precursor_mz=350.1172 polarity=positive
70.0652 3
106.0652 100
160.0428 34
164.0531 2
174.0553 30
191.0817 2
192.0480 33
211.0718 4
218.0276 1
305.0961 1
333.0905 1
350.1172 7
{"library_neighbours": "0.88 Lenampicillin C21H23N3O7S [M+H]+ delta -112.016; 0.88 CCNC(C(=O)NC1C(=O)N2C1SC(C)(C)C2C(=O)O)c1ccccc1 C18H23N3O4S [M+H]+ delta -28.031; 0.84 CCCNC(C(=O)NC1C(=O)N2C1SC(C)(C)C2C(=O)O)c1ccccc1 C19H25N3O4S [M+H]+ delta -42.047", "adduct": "[M+H]+", "formula": "C16H19N3O4S", "precursor_ion": "C16H20N3O4S+", "fragments": "211.0718 C9H11N2O4+; 192.0480 C10H10NOS+; 174.0553 C10H8NO2+; 160.0428 C6H10NO2S+; 106.0652 C7H8N+", "class": "Lactams / Beta lactams", "np_class": "Amino acids and Peptides > β-lactams > Penicillins", "groups": "carboxylic acid; amide; lactam; primary amine; thioether; benzene ring", "smiles": "CC1(C)SC2C(NC(=O)C(N)c3ccccc3)C(=O)N2C1C(=O)O", "name": "Ampicillin", "reported_from": "Streptomyces niveus, Streptomyces koyangensis, Streptomyces hygroscopicus, Streptomyces albidoflavus", "instrument": "Orbitrap ID-X", "collision_energy": "NCE 15"}
